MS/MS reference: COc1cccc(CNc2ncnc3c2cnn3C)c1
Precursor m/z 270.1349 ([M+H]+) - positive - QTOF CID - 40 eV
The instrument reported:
121.0652,100 = C8H9O+
91.0543,42 = C7H7+
77.0386,11 = C6H5+
106.0413,6
